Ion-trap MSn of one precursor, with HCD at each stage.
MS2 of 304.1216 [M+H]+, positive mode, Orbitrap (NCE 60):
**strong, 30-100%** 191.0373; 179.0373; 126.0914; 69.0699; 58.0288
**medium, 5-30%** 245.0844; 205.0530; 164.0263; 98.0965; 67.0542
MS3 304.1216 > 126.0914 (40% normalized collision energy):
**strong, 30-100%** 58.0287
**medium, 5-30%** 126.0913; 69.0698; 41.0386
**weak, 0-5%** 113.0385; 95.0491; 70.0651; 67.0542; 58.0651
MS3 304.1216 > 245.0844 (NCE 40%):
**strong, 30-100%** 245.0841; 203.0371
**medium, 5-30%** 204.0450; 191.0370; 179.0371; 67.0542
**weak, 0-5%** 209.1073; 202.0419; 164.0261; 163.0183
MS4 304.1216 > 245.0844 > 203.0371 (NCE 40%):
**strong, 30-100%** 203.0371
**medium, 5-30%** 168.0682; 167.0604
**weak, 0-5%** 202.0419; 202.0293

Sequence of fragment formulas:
C16H19ClN3O+ -(C9H7ClN2)-> C7H12NO+
C16H19ClN3O+ -(C2H5NO)-> C14H14ClN2+ -(C3H6)-> C11H8ClN2+
Formula	C16H18ClN3O
Smiles	CNC(=O)C1CCN(c2ccnc3c(Cl)cccc23)CC1
